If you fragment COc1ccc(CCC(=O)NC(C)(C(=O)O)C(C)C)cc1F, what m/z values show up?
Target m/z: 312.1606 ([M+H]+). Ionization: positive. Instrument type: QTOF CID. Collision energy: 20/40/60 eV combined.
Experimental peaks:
- Large [30-100%]: 86.0970 [C5H12N+], 132.1024 [C6H14NO2+], 139.0560 [C8H8FO+]
- Medium [5-30%]: 77.0391 [C6H5+], 105.0340 [C7H5O+], 266.1562 [C15H21FNO2+]
- Small [0-5%]: 96.0372 [C6H5F+], 109.0453 [C7H6F+], 124.0323 [C7H5FO+], 153.0714 [C9H10FO+], 312.1606 [C16H23FNO4+]
